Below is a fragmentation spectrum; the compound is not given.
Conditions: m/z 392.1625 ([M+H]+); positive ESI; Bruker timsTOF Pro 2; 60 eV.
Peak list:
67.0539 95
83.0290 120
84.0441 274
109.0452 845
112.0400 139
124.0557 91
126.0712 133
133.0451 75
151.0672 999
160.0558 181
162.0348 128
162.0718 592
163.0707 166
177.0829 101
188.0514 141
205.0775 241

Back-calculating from [M+H]+, 392.1625 - 1.0073 yields a neutral mass of 391.1552 Da.
Mass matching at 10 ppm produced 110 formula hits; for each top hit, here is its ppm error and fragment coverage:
C12H22FN9O3S +0.5 ppm, 97%
C19H22FN3O5 +2.2 ppm, 97%
C17H24F3N3O2S +2.8 ppm, 94%
Parsimony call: C19H22FN3O5 (+2.2 ppm, RDBE 10) beats C12H22FN9O3S, which covers the fragments equally but needs more heteroatom kinds.
Peak-by-peak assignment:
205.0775 C11H10FN2O+, loss of C8H13NO4
188.0514 C11H7FNO+, loss of C8H16N2O4
177.0829 C10H10FN2+, loss of C9H13NO5
162.0348 C9H5FNO+, loss of C10H18N2O4
151.0672 C8H8FN2+, loss of C11H15NO5
109.0452 C7H6F+, loss of C12H17N3O5; fluorobenzyl
84.0441 C4H6NO+, loss of C15H17FN2O4
Putative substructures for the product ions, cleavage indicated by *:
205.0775 *CCc1nc(-c2ccc(C)c(F)c2)no1
109.0452 *c1ccc(C)c(F)c1
The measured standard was 2-{3-[3-(3-fluoro-4-methylphenyl)-1,2,4-oxadiazol-5-yl]-N-(oxan-4-yl)propanamido}acetic acid (C19H22FN3O5), SMILES Cc1ccc(-c2noc(CCC(=O)N(CC(=O)O)C3CCOCC3)n2)cc1F.
